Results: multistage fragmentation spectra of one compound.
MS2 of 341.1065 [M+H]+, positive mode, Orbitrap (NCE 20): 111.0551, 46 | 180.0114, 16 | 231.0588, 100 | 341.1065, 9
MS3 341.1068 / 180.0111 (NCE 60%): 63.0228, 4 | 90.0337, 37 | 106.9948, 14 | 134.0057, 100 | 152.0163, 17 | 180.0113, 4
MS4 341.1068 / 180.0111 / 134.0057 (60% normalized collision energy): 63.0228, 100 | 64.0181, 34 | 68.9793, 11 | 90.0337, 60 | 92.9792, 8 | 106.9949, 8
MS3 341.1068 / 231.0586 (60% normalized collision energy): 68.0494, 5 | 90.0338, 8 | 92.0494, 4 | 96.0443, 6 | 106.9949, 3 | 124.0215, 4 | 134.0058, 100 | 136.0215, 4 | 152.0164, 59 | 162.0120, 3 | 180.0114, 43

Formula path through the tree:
C17H17N4O2S+, minus C5H6N2O gives C12H11N2OS+
Write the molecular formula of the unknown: C17H16N4O2S. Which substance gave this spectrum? 2-{3-[(2-methylpyrimidin-4-yl)oxy]pyrrolidine-1-carbonyl}-1,3-benzothiazole. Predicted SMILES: c1ccc2sc(C(=O)N3CCC(Oc4ccnc(C)n4)C3)nc2c1.
